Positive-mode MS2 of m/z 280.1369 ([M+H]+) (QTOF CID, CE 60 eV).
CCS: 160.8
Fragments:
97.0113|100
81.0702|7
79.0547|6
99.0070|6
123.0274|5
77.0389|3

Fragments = 123.0274 C7H7S+; 97.0113 C5H5S+; 81.0702 C6H9+; 79.0547 C6H7+
Formula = C15H21NO2S
Rdbe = 6
Smiles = O=C(N1CCC(O)C1)C1(c2cccs2)CCCCC1
